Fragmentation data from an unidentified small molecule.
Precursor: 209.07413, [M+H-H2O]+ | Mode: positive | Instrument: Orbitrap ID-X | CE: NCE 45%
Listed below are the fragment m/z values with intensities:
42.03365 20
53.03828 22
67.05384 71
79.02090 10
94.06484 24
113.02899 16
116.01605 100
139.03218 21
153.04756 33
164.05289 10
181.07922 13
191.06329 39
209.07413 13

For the [M+H-H2O]+ case the neutral comes to 209.07413 + 17.0033 = 226.0774 Da.
5 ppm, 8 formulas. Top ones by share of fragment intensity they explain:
C10H14N2O2S -0.8 ppm, 100%
C9H16ClFO3 +1.0 ppm, 53%
C8H16FO4P +1.7 ppm, 53%
C10H14N2O2S explains m/z 94.06484 as C6H8N+, a fragment for which C9H16ClFO3 has no subformula.
Fragment-based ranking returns C10H14N2O2S; error = -0.8 ppm, RDBE = 5.
The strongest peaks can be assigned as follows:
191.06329 C10H11N2S+, loss of water (H2O)
181.07922 C9H13N2S+, loss of carbon monoxide (CO)
164.05289 C9H10NS+, loss of CH3NO
153.04756 C7H9N2S+, loss of C3H4O
139.03218 C6H7N2S+, loss of C4H6O
94.06484 C6H8N+, loss of C4H5NOS
67.05384 C5H7+, loss of C5H6N2OS
53.03828 C4H5+, loss of C6H8N2OS
42.03365 C2H4N+, loss of C8H9NOS
Pieces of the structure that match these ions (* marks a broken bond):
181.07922 *C1CCCN(c2nc(C)cs2)C1
The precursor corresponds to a C10H14N2O2S species with structure OC(=O)C1CCCN(c2nc(C)cs2)C1.
